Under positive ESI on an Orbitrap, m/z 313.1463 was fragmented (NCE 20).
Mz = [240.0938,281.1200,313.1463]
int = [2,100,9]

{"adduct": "[M+H]+", "formula": "C17H17FN4O", "precursor_ion": "C17H18FN4O+", "fragments": "281.1200 C16H14FN4+", "smiles": "COC(C)(CNc1ncnc2ncccc12)c1ccccc1F"}
